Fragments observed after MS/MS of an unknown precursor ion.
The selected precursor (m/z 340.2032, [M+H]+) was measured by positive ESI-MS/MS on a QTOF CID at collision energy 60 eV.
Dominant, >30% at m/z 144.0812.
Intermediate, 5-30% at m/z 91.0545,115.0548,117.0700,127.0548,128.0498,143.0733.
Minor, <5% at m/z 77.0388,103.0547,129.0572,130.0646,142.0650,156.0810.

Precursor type [M+H]+; M(neutral) = 340.2032 - 1.0073 = 339.1959 Da.
Accurate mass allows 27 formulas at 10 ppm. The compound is C20H25N3O2 (+3.7 ppm, 10 rings plus double bonds).
Going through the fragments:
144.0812 C10H10N+, loss of C10H16N2O2
143.0733 C10H9N+, loss of C10H17N2O2
129.0572 C9H7N+, loss of C11H19N2O2
128.0498 C9H6N+, loss of C11H20N2O2
127.0548 C10H7+, loss of C10H19N3O2
115.0548 C9H7+, loss of C11H19N3O2
77.0388 C6H5+, loss of C14H21N3O2; phenyl
Cleaved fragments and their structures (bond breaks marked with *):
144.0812 *Cn1cc(C)c2ccccc21
143.0733 *Cn1cc(C)c2ccccc21
129.0572 *n1cc(C)c2ccccc21
128.0498 *n1cc(C)c2ccccc21
Output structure Cc1cn(CC(=O)N2CCCC(C(=O)NC3CC3)C2)c2ccccc12, formula C20H25N3O2.
